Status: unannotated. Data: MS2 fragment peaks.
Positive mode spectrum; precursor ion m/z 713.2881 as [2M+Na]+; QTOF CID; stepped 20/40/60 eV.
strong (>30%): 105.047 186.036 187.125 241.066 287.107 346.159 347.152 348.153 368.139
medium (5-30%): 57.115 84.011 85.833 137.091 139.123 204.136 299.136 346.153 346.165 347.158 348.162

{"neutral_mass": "345.1511", "formula": "C18H23N3O2S", "smiles": "c1cc(S(=O)(=O)N(C)Cc2cnccn2)ccc1C1CCCCC1"}
